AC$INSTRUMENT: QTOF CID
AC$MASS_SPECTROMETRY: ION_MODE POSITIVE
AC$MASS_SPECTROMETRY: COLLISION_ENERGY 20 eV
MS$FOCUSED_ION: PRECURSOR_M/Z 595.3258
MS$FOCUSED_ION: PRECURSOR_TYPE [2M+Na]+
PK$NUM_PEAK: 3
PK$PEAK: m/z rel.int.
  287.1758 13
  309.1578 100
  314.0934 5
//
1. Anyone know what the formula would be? C17H22N2O2
